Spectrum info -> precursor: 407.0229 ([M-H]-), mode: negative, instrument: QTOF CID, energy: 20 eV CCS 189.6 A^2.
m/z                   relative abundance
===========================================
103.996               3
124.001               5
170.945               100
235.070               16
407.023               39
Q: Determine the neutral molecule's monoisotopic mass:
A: 408.0296
Q: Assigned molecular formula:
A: C15H16BrF3N2O3
Q: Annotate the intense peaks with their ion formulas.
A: 235.070 C9H10F3N2O2-; 170.945 C6H4BrO-; 124.001 C3HF3NO-
Q: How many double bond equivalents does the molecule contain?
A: 7
Q: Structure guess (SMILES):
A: O=C(NCC(F)(F)F)C(=O)N1CCC(Oc2cccc(Br)c2)CC1
